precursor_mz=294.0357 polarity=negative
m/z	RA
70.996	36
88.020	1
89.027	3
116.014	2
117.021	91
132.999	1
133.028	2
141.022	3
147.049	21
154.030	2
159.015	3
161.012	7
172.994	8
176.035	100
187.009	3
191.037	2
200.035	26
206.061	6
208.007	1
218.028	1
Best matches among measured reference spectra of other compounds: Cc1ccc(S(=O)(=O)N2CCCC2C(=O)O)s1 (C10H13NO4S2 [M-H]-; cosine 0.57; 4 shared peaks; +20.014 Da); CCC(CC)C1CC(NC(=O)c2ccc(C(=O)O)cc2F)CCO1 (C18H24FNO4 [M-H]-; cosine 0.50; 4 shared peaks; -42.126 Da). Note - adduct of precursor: [M-H]-. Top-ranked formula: C12H10FN3O3S. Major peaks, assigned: 176.035 C9H6NO3-, 161.012 C8H3NO3-, 117.021 C7H3NO-, 89.027 C6H3N-. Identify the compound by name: methyl 4-fluoro-3-(4-methyl-1,2,3-thiadiazole-5-amido)benzoate. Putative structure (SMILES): COC(=O)c1ccc(F)c(NC(=O)c2snnc2C)c1. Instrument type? Bruker timsTOF Pro 2. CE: 40 eV. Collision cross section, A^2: 164.4.
